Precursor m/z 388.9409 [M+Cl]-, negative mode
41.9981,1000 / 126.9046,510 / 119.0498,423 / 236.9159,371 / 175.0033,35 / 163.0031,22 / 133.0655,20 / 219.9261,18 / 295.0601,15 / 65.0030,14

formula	C9H11IN2O5
diagnostic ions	126.9046 = iodide, 41.9981 = cyanate
class	Nucleosides, nucleotides, and analogues > Pyrimidine nucleosides > Pyrimidine 2-deoxyribonucleosides
groups	alcohol, pyrimidine
name	idoxuridine
smiles	O=c1[nH]c(=O)n(C2CC(O)C(CO)O2)cc1I
instrument	Orbitrap ID-X
collision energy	NCE 60
